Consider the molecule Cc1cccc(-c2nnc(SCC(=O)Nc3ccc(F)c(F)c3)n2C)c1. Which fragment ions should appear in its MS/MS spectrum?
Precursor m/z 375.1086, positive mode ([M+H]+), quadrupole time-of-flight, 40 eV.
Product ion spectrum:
115.0547	14
117.0703	61
118.0657	46
119.0496	100
132.0814	48
142.0467	18	C7H6F2N+
145.0767	82
173.0717	51
174.1033	11
204.0600	40
206.0756	23
246.0704	60	C12H12N3OS+
CCS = 194.4
